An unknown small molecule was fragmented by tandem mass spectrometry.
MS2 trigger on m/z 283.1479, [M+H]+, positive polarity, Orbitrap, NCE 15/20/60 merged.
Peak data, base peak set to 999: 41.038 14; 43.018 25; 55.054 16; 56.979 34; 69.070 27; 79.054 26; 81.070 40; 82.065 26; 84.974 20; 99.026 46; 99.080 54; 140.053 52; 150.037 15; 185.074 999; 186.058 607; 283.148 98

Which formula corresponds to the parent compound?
C14H22N2O2S
Propose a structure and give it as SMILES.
O1CCC(C)(NC(=O)c2csc(CC(C)C)n2)CC1
